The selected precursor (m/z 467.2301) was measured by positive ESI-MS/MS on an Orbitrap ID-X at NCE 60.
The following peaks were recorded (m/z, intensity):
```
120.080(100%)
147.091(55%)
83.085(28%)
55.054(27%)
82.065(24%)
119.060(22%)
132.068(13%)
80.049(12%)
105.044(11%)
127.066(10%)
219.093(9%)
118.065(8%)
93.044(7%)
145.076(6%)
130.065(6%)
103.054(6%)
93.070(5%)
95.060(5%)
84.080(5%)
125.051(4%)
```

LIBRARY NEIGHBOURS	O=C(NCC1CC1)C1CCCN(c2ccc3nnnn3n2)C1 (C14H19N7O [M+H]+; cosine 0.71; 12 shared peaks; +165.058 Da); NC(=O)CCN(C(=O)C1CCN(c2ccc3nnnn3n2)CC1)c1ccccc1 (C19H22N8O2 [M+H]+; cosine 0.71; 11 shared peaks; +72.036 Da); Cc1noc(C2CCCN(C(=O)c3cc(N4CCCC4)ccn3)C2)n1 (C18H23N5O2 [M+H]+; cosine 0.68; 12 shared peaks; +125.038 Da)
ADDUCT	[M+H]+
NEUTRAL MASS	466.2241
CANDIDATE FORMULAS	C18H30N10O3S (+1.1 ppm), C21H38O9S (-1.8 ppm), C24H38Cl2F2O2 (+2.4 ppm), C23H27FN8O2 (-2.7 ppm); 95 CHNOPSFCl formulas within 5 ppm
FORMULA	C23H27FN8O2
DIAGNOSTIC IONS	84.080 = tetrahydropyridinium (piperidine type)
SMILES	C1CCC(C(=O)Nc2cc(NC(=O)C3CCN(c4ccc5nnnn5n4)CC3)ccc2F)CC1
